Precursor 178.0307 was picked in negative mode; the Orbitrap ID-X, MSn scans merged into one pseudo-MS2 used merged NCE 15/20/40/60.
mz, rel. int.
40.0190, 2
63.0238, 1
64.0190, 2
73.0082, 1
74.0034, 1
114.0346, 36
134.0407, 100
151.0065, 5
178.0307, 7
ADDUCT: [M-H]-
NEUTRAL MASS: 179.0383
PRECURSOR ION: C9H5FNO2-
FRAGMENTS: 134.0407 C8H5FN-; 114.0346 C8H4N-
NEUTRAL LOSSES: CO2 (carbon dioxide) to 134.0407
FORMULA: C9H6FNO2
RDBE: 7
GROUPS: carboxylic acid, benzene ring, indole, aryl fluoride
SMILES: c1ccc(F)c2cc(C(=O)O)[nH]c12
